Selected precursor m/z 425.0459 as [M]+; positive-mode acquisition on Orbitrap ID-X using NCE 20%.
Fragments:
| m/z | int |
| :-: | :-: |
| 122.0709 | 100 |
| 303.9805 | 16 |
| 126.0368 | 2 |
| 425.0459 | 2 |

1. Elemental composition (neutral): C12H19N4O7P2S+
2. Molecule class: Pyrimidines and pyrimidine derivatives
3. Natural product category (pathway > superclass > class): Alkaloids > Nicotinic acid alkaloids > Pyridine alkaloids
4. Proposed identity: thiamine diphosphate
5. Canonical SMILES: Cc1ncc(C[n+]2csc(CCOP(=O)(O)OP(=O)(O)O)c2C)c(N)n1
6. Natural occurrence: Escherichia coli, Homo sapiens
